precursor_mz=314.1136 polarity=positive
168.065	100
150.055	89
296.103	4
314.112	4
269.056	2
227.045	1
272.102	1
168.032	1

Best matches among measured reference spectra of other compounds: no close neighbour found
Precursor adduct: [M+H]+
Give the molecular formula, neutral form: C16H15N3O4
Unsaturation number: 11
What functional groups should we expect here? amide, lactam, benzene ring, pyridine
Structure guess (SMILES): Cc1cc(C)c(C(=O)Nc2ccc3c(c2)NC(=O)CO3)c(=O)[nH]1
Instrument: Orbitrap ID-X
Which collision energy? NCE 20
